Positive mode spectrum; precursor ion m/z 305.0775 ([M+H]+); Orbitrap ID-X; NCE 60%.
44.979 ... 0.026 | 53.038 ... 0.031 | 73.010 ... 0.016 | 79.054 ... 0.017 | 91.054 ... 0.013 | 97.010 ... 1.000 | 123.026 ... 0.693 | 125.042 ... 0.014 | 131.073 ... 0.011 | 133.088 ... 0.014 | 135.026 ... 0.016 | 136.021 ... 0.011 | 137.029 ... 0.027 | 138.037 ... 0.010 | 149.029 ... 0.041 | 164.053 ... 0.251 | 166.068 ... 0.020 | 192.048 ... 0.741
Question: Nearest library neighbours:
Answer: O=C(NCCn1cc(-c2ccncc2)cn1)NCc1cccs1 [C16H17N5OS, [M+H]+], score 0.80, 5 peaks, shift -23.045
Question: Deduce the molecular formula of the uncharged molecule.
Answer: C15H16N2OS2
Question: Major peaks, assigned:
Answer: 192.048 C10H10NOS+; 164.053 C9H10NS+; 97.010 C5H5S+
Question: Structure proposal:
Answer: CCc1cc2c(cc(C(=O)NCc3cccs3)n2C)s1
Question: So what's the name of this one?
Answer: 2-ETHYL-4-METHYL-N-[(THIOPHEN-2-YL)METHYL]-4H-THIENO[3,2-B]PYRROLE-5-CARBOXAMIDE
